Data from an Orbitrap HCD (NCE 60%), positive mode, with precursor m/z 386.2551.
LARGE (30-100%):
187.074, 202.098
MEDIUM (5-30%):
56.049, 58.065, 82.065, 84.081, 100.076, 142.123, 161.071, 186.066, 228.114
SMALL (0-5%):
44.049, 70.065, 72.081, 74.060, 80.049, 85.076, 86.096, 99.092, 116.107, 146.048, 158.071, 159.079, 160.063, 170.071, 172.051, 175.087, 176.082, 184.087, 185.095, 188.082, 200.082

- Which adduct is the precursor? [M+H]+
- Mass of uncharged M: 385.2478
- Molecular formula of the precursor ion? C21H32N5O2+
- Peak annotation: 202.098 C11H12N3O+, 187.074 C10H9N3O+, 186.066 C10H8N3O+, 161.071 C9H9N2O+, 142.123 C8H16NO+, 84.081 C5H10N+, 58.065 C3H8N+, 56.049 C3H6N+
- What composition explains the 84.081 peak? C5H10N+
- Mass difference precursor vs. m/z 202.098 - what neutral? C10H20N2O
- Hallmark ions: 100.076 = methylene-morpholinium
- What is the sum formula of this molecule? C21H31N5O2
- Unsaturation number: 9
- Key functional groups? methoxy, tertiary amine, benzene ring, piperazine, morpholine, pyrimidine
- Enter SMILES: COc1cccc2ncnc(N3CCN(CC4CN(C(C)C)CCO4)CC3)c12
